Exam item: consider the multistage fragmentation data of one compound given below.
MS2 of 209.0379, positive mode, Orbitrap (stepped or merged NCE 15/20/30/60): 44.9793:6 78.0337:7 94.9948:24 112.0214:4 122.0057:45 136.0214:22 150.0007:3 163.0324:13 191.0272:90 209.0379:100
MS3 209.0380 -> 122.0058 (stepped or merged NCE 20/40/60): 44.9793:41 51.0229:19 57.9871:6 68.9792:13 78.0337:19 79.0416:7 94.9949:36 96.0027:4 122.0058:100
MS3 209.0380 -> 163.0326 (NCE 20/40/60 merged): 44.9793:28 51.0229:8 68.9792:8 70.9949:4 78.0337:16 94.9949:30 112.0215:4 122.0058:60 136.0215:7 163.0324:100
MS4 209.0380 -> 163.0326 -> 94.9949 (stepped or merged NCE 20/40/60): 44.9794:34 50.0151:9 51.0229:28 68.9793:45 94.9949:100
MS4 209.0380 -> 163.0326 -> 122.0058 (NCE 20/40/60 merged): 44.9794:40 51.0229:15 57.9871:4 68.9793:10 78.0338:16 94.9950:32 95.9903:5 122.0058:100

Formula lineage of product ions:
C9H9N2O2S+ -(CH2O2)-> C8H7N2S+ -(C2H3N)-> C6H4NS+
ADDUCT: [M+H]+
FORMULA: C9H8N2O2S
SMILES: Cc1nc(-c2c[nH]c(C(=O)O)c2)cs1
